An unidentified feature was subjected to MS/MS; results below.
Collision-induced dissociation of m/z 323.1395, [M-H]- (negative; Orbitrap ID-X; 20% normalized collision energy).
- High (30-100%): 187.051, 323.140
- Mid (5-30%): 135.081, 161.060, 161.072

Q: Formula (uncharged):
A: C19H20N2O3
Q: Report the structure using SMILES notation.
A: COc1cc(CC(=O)Nc2cccc3c2CCNC3=O)ccc1C
